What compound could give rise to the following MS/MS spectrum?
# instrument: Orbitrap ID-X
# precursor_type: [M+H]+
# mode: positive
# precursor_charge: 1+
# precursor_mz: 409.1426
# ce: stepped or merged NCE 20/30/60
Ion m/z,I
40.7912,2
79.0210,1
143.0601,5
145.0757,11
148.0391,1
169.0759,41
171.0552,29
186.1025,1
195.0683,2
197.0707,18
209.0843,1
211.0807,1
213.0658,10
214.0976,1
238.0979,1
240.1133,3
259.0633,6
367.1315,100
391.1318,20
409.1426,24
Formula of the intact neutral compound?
C22H21ClN4O2
Report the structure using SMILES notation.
CC(=O)Nc1cccc2c(C(=O)N3CCN(c4ccccc4Cl)CC3)ccnc12
Name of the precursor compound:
N-{4-[4-(2-CHLOROPHENYL)PIPERAZINE-1-CARBONYL]QUINOLIN-8-YL}ACETAMIDE
